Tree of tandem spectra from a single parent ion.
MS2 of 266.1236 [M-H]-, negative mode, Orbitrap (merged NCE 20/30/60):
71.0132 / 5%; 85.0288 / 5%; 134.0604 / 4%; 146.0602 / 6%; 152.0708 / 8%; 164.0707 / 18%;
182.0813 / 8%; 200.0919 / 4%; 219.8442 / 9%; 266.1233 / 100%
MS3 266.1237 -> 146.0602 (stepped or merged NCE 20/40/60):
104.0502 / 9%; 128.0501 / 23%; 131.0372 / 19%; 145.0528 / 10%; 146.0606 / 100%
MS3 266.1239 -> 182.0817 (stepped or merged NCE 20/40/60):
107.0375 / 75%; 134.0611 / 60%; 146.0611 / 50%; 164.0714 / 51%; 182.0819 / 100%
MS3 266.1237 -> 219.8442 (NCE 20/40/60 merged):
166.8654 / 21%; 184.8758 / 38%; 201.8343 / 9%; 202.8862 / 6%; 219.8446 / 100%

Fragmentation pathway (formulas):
C10H20NO7- -(CH8O4)-> C9H12NO3-
FORMULA: C10H21NO7
NAME: voglibose
SMILES: OCC(CO)NC1CC(O)(CO)C(O)C(O)C1O
